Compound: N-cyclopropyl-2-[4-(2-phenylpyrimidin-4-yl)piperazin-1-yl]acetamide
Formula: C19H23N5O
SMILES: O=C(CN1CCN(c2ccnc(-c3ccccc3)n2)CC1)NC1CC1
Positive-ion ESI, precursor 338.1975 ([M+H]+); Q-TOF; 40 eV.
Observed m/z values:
strong (>30%): 224.119 198.103
medium (5-30%): 253.146 226.134 184.088 172.088
Collision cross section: 188.7
